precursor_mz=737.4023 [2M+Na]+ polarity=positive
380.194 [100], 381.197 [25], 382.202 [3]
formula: C20H27N3O3
fragments: 380.194 C20H27N3NaO3+
instrument: Bruker timsTOF Pro 2
collision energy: 20 eV
ccs: 274.0
